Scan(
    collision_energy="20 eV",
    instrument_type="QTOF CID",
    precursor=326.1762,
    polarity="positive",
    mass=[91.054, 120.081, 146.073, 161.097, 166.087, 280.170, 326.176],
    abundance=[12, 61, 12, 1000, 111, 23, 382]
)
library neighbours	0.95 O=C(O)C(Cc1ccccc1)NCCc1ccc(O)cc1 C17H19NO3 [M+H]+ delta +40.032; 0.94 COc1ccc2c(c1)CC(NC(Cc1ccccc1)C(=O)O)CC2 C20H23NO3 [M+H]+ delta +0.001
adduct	[M+H]+
neutral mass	325.1678
formula	C20H23NO3
diagnostic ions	120.081 = phenylalanine immonium
smiles	c1cc2c(c(OC)c1)CCC(NC(Cc1ccccc1)C(=O)O)C2
